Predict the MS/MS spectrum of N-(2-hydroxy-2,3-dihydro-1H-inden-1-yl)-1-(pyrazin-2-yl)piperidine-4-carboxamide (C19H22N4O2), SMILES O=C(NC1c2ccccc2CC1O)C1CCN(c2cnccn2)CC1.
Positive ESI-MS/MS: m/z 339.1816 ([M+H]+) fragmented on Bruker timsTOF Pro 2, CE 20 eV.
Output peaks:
S [over 30%]: m/z 339.182; 207.125; 190.098; 133.066
M [5 to 30%]: m/z 321.172; 162.103
W [up to 5%]: m/z 189.114
